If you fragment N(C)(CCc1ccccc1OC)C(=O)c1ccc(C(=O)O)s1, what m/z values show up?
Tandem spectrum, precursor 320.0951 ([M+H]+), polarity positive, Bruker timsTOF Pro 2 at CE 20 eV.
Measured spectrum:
big peaks (> 30 %)	135.0812 [C9H11O+]
mid-size peaks (5–30 %)	320.0951 [C16H18NO4S+] 154.9801 [C6H3O3S+]
small peaks (≤ 5 %)	105.0706 [C8H9+]
Collision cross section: 171.4
